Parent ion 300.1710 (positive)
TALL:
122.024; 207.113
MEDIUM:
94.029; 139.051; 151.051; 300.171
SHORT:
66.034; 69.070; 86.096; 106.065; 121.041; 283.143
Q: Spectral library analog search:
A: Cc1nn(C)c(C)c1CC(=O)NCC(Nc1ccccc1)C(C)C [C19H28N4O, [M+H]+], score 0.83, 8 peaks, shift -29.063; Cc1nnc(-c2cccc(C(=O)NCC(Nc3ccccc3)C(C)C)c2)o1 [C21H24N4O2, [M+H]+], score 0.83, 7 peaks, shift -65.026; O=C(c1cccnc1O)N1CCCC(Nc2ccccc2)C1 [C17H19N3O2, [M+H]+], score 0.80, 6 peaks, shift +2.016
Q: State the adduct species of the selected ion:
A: [M+H]+
Q: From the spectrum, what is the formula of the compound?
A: C17H21N3O2
Q: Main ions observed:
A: 207.113 C11H15N2O2+, 151.051 C7H7N2O2+, 139.051 C6H7N2O2+, 122.024 C6H4NO2+, 106.065 C7H8N+, 94.029 C5H4NO+
Q: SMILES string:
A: CC(C)C(CNC(=O)c1ccc(O)nc1)Nc1ccccc1
Q: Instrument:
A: Bruker timsTOF Pro 2
Q: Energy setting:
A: stepped 20/40/60 eV
Q: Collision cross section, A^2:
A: 174.3
